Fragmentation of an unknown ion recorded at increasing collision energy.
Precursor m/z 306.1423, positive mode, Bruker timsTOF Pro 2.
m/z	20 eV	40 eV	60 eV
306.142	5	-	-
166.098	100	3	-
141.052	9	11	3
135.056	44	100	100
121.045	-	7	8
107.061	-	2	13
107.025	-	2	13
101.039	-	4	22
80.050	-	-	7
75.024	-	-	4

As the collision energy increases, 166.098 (C8H12N3O+) gives way to 135.056 (C7H7N2O+) as the dominant ion.
Adduct: [M+H]+
Fragments: 166.098 C8H12N3O+, 141.052 C8H7F2+, 135.056 C7H7N2O+, 107.061 C6H7N2+, 107.025 C5H3N2O+
Formula: C16H17F2N3O
Smiles: CC(c1cc(F)ccc1F)N(C)C(=O)c1cn2c(n1)CCC2
